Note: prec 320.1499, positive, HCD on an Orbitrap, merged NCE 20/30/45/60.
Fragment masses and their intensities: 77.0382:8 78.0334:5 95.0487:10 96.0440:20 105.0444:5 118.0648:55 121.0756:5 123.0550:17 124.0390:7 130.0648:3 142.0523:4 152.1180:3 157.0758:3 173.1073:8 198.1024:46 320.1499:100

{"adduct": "[M+H]+", "candidate_formulas": "C10H21N7O3S (-0.1 ppm), C18H17N5O (-2.2 ppm), C10H19ClFN9 (-3.1 ppm); 16 CHNOPSFCl formulas within 5 ppm", "formula": "C18H17N5O", "fragments": "198.1024 C12H12N3+; 173.1073 C11H13N2+; 123.0550 C6H7N2O+; 105.0444 C6H5N2+; 77.0382 C6H5+", "smiles": "Cc1nn(-c2ccccc2)c(C)c1C=NNC(=O)c1ccccn1"}
